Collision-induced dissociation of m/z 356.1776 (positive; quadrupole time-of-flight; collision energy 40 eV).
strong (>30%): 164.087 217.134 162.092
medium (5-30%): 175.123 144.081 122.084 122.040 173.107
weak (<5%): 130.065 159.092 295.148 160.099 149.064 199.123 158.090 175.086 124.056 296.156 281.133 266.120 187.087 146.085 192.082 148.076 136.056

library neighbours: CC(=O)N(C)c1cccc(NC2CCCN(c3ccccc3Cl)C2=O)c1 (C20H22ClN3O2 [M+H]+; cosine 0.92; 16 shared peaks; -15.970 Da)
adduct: [M+H]+
candidate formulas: C20H22FN3O2 (+2.0 ppm), C14H24F3N3O4 (-4.4 ppm), C14H27ClFN3O4 (+8.2 ppm); 48 CHNOPSFCl formulas within 10 ppm
formula: C20H22FN3O2
fragments: 217.134 C13H17N2O+, 175.123 C11H15N2+, 173.107 C11H13N2+, 164.087 C10H11FN+, 162.092 C10H12NO+, 144.081 C10H10N+, 122.084 C7H10N2+, 122.040 C7H5FN+
smiles: c1cccc(N2CCCC(Nc3cccc(N(C)C(C)=O)c3)C2=O)c1F
